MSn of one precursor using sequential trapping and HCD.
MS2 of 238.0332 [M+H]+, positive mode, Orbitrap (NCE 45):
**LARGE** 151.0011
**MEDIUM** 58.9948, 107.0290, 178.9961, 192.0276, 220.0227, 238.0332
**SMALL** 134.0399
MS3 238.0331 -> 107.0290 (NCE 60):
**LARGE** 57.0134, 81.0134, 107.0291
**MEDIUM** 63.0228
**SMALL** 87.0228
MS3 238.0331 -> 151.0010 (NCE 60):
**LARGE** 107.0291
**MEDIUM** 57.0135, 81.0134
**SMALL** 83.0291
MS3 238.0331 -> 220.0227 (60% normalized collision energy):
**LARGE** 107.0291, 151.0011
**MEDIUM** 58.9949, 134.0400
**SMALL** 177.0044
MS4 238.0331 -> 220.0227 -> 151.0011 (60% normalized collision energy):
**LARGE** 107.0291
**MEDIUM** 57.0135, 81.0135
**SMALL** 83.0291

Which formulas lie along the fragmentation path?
C11H9FNO2S+ -(H2O)-> C11H7FNOS+
Q: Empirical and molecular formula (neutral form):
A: C11H8FNO2S
Q: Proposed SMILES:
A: Cc1nc(C(=O)O)c(-c2ccc(F)cc2)s1
